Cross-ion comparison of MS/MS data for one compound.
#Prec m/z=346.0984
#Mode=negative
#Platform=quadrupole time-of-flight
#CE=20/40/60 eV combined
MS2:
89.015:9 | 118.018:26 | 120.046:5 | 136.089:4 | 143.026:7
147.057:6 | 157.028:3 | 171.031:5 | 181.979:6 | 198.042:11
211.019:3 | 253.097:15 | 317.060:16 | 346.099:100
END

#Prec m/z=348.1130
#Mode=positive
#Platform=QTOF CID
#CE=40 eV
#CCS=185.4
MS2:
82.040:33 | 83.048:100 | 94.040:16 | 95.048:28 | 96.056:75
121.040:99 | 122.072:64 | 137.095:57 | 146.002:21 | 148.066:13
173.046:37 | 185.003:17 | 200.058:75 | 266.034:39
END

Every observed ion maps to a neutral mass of 347.1057 from 346.0984 as [M-H]-; 347.1057 from 348.1130 as [M+H]+.
Q: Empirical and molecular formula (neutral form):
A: C15H17N5O3S
Q: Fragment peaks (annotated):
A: from the [M+H]+ precursor, 266.034 C9H8N5O3S+, 122.072 C6H8N3+, 121.040 C6H5N2O+, 96.056 C4H6N3+, 82.040 C3H4N3+
Q: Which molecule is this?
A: N-[1-(cyclopropylmethyl)-1H-pyrazol-5-yl]-3-ethyl-[1,2]oxazolo[5,4-b]pyridine-5-sulfonamide
Q: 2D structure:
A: CCc1noc2ncc(S(=O)(=O)Nc3ccnn3CC3CC3)cc12
